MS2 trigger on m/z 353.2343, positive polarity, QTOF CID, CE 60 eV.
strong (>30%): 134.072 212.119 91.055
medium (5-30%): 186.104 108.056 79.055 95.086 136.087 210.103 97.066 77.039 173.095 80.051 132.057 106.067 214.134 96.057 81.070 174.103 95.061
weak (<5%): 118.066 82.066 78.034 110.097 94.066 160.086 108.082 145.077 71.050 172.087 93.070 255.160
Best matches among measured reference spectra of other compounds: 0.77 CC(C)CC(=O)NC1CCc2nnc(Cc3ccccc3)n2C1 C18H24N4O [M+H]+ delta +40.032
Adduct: [M+H]+
Formulas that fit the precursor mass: C21H28N4O (+2.0 ppm), C20H33ClN2O (-3.2 ppm), C21H36S2 (+3.4 ppm), C14H25FN10 (+6.4 ppm), C18H38ClO2P (-7.9 ppm); 26 CHNOPSFCl formulas within 10 ppm
Formula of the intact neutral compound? C21H28N4O
Top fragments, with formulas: 212.119 C13H14N3+; 134.072 C7H8N3+; 91.055 C7H7+
Best-matching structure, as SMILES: c1ccc(Cc2nnc3n2CC(NC2CCOC4(CCC4)C2)CC3)cc1
